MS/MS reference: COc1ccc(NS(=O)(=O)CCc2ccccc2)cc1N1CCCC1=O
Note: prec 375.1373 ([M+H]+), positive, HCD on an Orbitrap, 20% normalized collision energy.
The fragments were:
peak_mz   rel_int
375.137   100
205.097   31
206.105   22
105.070   5
311.176   3
207.113   3
191.082   3
